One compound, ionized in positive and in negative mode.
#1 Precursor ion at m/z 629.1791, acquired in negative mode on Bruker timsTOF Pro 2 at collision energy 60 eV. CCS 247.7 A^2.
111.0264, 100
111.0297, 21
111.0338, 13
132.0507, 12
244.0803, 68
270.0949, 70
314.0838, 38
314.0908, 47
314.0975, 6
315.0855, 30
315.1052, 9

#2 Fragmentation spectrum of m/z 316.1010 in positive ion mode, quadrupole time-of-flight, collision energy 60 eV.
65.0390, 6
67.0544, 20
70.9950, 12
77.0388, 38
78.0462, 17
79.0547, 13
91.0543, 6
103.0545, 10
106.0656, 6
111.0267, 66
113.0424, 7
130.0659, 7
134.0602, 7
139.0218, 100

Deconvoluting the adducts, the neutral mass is 315.0932 from 629.1791 as [2M-H]-, 315.0937 from 316.1010 as [M+H]+.
Formula: C17H17NO3S
Fragments: from the [2M-H]- precursor, 270.0949 C16H16NOS-, 244.0803 C14H14NOS-, 111.0264 C6H7S-
Name: rac-(1R,2R)-2-[4-(2,5-dimethylthiophene-3-amido)phenyl]cyclopropane-1-carboxylic acid
Smiles: c1(C)sc(C)cc1C(=O)Nc1ccc(C2CC2C(=O)O)cc1
